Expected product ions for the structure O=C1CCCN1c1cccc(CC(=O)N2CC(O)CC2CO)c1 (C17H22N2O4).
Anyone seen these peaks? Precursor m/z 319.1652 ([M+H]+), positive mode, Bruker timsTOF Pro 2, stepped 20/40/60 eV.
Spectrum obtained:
319.165;100
301.154;50
174.092;60
146.097;14
119.074;7
118.087;42
118.067;7
100.076;29
Collision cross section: 170.7
